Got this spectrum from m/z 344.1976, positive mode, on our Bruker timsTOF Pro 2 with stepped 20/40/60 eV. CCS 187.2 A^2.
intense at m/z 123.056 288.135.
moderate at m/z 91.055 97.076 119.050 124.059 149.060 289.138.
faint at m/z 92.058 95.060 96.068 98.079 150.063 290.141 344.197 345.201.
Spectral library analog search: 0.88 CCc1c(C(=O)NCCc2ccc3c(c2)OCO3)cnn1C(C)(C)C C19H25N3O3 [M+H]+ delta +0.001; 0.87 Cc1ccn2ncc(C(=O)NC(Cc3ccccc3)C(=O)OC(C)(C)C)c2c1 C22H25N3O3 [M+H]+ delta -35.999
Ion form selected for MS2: [M+H]+
Possible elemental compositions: C19H25N3O3 (+2.1 ppm), C17H27F2N3S (+2.8 ppm), C13H26N7O2P (+5.1 ppm), C11H30ClN7OS (-5.2 ppm), C19H28ClF2N (+7.3 ppm); 40 CHNOPSFCl formulas within 10 ppm
Write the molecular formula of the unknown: C19H25N3O3
Fragment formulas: 288.135 C15H18N3O3+, 149.060 C9H9O2+, 123.056 C6H7N2O+, 97.076 C5H9N2+, 91.055 C7H7+
How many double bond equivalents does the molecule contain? 9
Predicted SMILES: Cc1nn(C(C)(C)C)c(C)c1C(=O)NCCc1ccc2c(c1)OCO2
